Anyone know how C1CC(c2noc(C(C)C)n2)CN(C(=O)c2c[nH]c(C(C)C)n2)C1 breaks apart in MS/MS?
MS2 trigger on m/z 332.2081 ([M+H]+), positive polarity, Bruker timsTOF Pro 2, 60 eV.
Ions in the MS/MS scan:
strong (>30%): 137.0714 109.0763
medium (5-30%): 126.1029 122.0477 94.0527 82.0652
weak (<5%): 95.0236 69.0448
CCS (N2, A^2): 183.8
